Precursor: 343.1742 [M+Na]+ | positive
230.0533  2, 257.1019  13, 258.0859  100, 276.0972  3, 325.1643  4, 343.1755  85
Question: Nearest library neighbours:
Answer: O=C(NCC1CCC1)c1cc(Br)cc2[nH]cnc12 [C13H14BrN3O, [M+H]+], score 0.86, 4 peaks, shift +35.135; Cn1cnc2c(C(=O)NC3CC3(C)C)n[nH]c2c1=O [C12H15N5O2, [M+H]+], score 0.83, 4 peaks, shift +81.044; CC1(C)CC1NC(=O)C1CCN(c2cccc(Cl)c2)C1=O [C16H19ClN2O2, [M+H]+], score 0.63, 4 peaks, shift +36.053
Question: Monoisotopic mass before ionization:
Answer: 320.1848
Question: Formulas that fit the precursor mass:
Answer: C16H24N4O3 (+0.4 ppm), C16H27ClF2N2 (+5.9 ppm), C16H29FO3S (+8.9 ppm); 18 CHNOPSFCl formulas within 10 ppm
Question: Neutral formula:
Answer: C16H24N4O3
Question: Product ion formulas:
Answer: 325.1643 C16H22N4NaO2+, 258.0859 C11H13N3NaO3+, 257.1019 C11H14N4NaO2+
Question: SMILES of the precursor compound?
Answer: Cn1nc(C(=O)NC2(C)CCC2)c(O)c1C(=O)NC1(C)CCC1
Question: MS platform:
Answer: Bruker timsTOF Pro 2
Question: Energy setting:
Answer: 20/40/60 eV combined
Question: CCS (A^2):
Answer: 284.8
